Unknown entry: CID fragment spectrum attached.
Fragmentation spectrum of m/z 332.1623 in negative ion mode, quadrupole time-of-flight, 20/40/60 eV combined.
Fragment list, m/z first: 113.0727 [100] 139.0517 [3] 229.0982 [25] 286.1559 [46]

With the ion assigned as [M+HCOO]-, the free molecule has mass 332.1623 - 44.9982 = 287.1641.
14 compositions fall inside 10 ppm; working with C16H21N3O2 (+2.5 ppm; RDBE 8).
Annotated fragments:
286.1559 C16H20N3O2-, loss of formic acid from the adduct (CH2O2)
229.0982 C13H13N2O2-, loss of C4H9NO2
139.0517 C6H7N2O2-, loss of C11H15NO2
113.0727 C5H9N2O-, loss of C12H13NO3
Record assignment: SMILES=C=CCNC(=O)CNC(=O)NCc1ccc2c(c1)CCC2; formula=C16H21N3O2
